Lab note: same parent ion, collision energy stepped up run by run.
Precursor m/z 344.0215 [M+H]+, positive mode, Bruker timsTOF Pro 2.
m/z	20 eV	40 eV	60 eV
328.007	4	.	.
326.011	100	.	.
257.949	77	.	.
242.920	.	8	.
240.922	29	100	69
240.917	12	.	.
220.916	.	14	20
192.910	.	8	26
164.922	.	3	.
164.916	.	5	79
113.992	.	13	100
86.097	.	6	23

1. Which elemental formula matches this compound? C10H13BrF3N3O2
2. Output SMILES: CCC(O)C(C)NC(=O)c1n[nH]c(C(F)(F)F)c1Br
